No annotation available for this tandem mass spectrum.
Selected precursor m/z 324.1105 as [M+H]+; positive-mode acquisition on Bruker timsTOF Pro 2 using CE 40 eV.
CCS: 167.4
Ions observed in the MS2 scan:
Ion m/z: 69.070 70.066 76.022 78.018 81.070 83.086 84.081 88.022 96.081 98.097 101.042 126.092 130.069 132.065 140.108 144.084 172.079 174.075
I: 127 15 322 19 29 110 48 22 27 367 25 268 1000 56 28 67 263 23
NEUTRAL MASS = 323.1028
FORMULA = C11H16F3N5OS
RDBE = 5
SMILES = CC1CCCN(C(=O)CSc2nnnn2CC(F)(F)F)C1
